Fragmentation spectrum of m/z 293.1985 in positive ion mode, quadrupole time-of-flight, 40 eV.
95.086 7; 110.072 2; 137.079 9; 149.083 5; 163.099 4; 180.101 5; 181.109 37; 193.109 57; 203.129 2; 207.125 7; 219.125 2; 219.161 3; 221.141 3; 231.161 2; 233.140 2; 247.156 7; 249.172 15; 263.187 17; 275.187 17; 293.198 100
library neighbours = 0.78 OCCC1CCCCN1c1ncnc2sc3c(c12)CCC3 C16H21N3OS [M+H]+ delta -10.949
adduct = [M+H]+
neutral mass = 292.1899
candidate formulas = C13H29N2O3P (-1.2 ppm), C8H24N10S (+2.1 ppm), C15H24N4O2 (+4.4 ppm), C10H25ClN8 (+7.4 ppm), C20H24N2 (-9.3 ppm); 12 CHNOPSFCl formulas within 10 ppm
formula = C15H24N4O2
fragments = 275.187 C15H23N4O+; 263.187 C14H23N4O+; 249.172 C13H21N4O+; 247.156 C13H19N4O+; 207.125 C10H15N4O+; 193.109 C9H13N4O+; 181.109 C8H13N4O+; 95.086 C7H11+
smiles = CC1C(CO)CCCN1c1cc(N2CCOCC2)ncn1
name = {2-methyl-1-[6-(morpholin-4-yl)pyrimidin-4-yl]piperidin-3-yl}methanol
